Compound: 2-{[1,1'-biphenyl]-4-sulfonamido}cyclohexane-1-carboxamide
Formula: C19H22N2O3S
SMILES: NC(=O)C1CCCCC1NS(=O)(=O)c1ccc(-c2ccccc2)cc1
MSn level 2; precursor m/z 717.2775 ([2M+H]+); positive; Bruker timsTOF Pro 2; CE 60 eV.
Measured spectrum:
masses = [108.0817, 109.0651, 153.0692, 342.1161]
heights = [11, 100, 9, 30]
label = ["C7H10N+", "C7H9O+", "", "C19H20NO3S+"]
CCS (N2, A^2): 278.9
